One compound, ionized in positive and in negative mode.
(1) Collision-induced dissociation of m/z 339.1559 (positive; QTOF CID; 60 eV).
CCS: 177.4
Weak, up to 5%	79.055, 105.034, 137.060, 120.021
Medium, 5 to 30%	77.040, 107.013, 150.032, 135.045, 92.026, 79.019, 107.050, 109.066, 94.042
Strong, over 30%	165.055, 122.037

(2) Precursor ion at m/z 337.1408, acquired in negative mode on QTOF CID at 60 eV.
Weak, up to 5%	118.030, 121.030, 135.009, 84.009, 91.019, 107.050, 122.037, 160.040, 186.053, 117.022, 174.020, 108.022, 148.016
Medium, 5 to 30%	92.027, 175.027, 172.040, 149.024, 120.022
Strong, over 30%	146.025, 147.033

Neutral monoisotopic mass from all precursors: 338.1486 from 339.1559 as [M+H]+, 338.1481 from 337.1408 as [M-H]-.
1. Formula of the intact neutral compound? C16H22N2O6
2. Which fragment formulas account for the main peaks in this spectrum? from the [M-H]- precursor, 175.027 C9H5NO3-; 172.040 C10H6NO2-; 147.033 C8H5NO2-; 146.025 C8H4NO2-; 92.027 C6H4O-
3. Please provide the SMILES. COc1ccc(C(=O)N2CC(O)C(N(C)CC(=O)O)C2)c(OC)c1
